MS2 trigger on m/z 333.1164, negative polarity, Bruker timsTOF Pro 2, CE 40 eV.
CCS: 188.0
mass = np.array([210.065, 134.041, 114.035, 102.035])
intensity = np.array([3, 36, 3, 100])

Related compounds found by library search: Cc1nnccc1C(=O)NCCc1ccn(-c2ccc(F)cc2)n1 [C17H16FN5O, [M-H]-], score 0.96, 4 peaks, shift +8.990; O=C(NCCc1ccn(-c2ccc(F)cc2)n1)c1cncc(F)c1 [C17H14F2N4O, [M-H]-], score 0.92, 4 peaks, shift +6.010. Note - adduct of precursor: [M-H]-. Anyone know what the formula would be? C19H15FN4O. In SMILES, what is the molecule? N#Cc1ccc(C(=O)NCCc2ccn(-c3ccc(F)cc3)n2)cc1.
